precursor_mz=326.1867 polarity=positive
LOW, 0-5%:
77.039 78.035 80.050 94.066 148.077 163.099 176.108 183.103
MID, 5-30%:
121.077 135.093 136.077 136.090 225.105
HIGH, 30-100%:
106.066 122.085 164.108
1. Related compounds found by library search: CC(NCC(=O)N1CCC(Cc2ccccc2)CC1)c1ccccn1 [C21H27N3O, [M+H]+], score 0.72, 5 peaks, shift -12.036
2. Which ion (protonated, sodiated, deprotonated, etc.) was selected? [M+H]+
3. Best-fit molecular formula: C19H23N3O2
4. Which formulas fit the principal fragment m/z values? 164.108 C10H14NO+; 136.090 C7H10N3+; 136.077 C8H10NO+; 135.093 C8H11N2+; 122.085 C7H10N2+; 121.077 C7H9N2+; 106.066 C7H8N+; 80.050 C5H6N+
5. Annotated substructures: amide, methoxy, secondary amine, benzene ring, pyridine
6. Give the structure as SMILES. COc1ccc2c(c1)CCCN2C(=O)CNC(C)c1ccncc1
7. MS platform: Bruker timsTOF Pro 2
8. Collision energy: 40 eV
9. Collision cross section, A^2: 179.8
